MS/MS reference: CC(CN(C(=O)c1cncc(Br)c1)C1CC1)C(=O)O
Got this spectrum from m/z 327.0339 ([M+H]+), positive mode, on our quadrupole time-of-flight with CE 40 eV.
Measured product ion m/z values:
• 117.0577 : 10
• 118.0649 : 6
• 155.9447 : 73 <C5H3BrN+>
• 157.9602 : 10 <C5H5BrN+>
• 169.9610 : 6
• 183.9395 : 100 <C6H3BrNO+>
• 185.9553 : 26 <C6H5BrNO+>
• 195.9758 : 22
• 196.9712 : 5 <C7H6BrN2+>
• 197.9919 : 22
• 224.9668 : 22 <C8H6BrN2O+>
• 252.9976 : 10 <C10H10BrN2O+>
